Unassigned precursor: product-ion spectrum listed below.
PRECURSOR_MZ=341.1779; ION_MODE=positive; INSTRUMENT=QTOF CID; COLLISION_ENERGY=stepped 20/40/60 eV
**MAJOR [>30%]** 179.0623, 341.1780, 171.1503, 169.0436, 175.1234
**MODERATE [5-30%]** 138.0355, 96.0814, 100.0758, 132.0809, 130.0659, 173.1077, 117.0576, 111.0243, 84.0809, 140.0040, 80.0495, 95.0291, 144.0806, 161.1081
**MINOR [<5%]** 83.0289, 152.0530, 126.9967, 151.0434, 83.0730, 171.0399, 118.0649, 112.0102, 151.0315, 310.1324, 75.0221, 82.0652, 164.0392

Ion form [M+H]+; neutral M computed as 341.1779 - 1.0073 = 340.1706.
Entry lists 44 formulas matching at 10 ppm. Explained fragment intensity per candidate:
C16H22F2N4O2 -1.3 ppm, 71%
C19H21FN4O +2.0 ppm, 81%
C17H26FN2O2P -2.8 ppm, 70%
C13H23F3N4O3 -4.7 ppm, 69%
C14H24N6O2S +7.3 ppm, 77%
Going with C19H21FN4O here - most fragments fit it, +2.0 ppm off, RDBE 11.
Which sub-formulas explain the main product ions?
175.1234 C11H15N2+, loss of C8H7FN2O
173.1077 C11H13N2+, loss of C8H9FN2O
144.0806 C10H10N+, loss of C9H12FN3O
138.0355 C7H5FNO+, loss of C12H17N3
132.0809 C9H10N+, loss of C10H12FN3O
96.0814 C6H10N+, loss of C13H12FN3O
84.0809 C5H10N+, loss of C14H12FN3O
83.0730 C5H9N+, loss of C14H13FN3O
80.0495 C5H6N+, loss of C14H16FN3O
Structure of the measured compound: 5-fluoro-N-methyl-N-{[(2R,3S)-1-methyl-2-(pyridin-3-yl)pyrrolidin-3-yl]methyl}-1,3-benzoxazol-2-amine, C19H21FN4O, C1CN(C)C(c2cccnc2)C1CN(C)c1nc2cc(F)ccc2o1.
